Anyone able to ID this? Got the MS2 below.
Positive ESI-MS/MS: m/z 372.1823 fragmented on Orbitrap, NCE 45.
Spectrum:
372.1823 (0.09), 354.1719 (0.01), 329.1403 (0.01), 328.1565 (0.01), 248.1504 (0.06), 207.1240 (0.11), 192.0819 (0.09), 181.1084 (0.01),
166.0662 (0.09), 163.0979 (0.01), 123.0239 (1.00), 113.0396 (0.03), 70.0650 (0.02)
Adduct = [M+H]+
Formula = C19H22FN5O2
Groups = amide; aniline nitrogen; benzene ring; piperazine; morpholine; pyrimidine; aryl fluoride
Smiles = O=C(c1cccc(F)c1)N1CCN(c2cc(N3CCOCC3)ncn2)CC1
